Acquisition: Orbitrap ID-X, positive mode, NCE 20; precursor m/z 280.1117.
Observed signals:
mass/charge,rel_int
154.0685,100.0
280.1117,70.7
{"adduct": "[M+H]+", "candidate_formulas": "C11H11F2N7 (+0.1 ppm), C7H16F3N3O5 (+0.8 ppm), C13H17N3O2S (+1.0 ppm), C10H15F2N3O4 (+4.9 ppm), C11H22NO3PS (-4.9 ppm); 13 CHNOPSFCl formulas within 5 ppm", "formula": "C13H17N3O2S", "smiles": "Cc1ocnc1C(=O)NCc1nc(C(C)(C)C)cs1"}
